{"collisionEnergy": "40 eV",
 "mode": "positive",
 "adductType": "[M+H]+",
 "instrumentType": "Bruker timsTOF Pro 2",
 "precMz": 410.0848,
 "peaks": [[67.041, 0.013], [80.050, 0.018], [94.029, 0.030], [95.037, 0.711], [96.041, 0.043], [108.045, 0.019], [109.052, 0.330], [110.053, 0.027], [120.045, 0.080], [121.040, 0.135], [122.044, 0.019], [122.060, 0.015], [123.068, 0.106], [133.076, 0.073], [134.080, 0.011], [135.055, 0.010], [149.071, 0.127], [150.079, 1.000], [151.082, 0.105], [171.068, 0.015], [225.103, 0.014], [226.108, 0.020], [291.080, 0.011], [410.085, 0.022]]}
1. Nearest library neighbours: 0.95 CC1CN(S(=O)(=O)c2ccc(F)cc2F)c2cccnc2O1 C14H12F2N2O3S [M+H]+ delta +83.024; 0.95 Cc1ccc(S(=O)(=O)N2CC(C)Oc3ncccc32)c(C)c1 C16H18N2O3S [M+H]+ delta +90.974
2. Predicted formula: C17H19N3O5S2
3. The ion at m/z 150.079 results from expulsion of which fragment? C9H10NO4S2
4. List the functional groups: sulfonamide, benzene ring, pyridine
5. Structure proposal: CC1CN(S(=O)(=O)c2cccc(S(=O)(=O)NC3CC3)c2)c2cccnc2O1
